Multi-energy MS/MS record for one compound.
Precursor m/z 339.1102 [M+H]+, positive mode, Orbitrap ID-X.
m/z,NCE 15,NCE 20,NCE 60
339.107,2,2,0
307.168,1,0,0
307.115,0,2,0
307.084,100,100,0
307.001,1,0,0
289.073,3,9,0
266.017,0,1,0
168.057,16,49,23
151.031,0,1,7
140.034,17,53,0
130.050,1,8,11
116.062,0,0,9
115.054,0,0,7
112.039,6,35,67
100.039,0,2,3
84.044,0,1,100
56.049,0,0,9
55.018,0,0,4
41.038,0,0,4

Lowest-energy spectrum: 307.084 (C15H16ClN2O3+) on top. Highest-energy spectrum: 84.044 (C4H6NO+) on top.
fragments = 307.084 C15H16ClN2O3+; 168.057 C9H11ClN+; 140.034 C6H6NO3+; 112.039 C5H6NO2+; 84.044 C4H6NO+
formula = C16H19ClN2O4
smiles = COC(C)(CNC(=O)CN1C(=O)CCC1=O)c1cccc(Cl)c1
